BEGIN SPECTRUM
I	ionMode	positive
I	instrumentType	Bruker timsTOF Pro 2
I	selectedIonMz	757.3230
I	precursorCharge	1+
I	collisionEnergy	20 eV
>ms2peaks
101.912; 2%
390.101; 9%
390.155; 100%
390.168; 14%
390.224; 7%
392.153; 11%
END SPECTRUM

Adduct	[2M+Na]+
Formula	C18H26ClN3O3
Fragments	390.155 C18H26ClN3NaO3+
